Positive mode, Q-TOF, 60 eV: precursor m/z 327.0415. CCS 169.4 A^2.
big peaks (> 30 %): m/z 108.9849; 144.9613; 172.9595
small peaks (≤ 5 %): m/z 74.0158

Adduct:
[M+H]+
Molecular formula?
C13H12Cl2N4O2
Main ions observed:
144.9613 C6H3Cl2+, 108.9849 C6H2Cl+
Proposed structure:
O=C(NC1CCOC1c1ncn[nH]1)c1ccc(Cl)cc1Cl
